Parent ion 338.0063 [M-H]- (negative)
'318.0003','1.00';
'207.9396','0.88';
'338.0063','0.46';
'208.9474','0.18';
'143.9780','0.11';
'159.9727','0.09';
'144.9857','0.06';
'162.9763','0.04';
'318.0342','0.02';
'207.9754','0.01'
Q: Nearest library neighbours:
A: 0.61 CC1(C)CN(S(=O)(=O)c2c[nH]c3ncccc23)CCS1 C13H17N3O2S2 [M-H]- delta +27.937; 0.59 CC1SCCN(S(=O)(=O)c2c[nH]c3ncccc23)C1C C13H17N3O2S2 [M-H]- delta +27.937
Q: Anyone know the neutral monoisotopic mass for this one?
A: 339.0144
Q: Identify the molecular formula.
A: C12H12ClF2NO4S
Q: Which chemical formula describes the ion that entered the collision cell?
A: C12H11ClF2NO4S-
Q: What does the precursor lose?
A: FH (hydrogen fluoride) to 318.0003
Q: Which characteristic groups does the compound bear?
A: amide; sulfonamide; benzene ring; aryl fluoride; aryl chloride
Q: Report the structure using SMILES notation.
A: O=C(NS(=O)(=O)c1c(Cl)ccc(F)c1F)C1CCCCO1
Q: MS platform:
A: Orbitrap ID-X
Q: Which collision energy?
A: 15% (normalized)
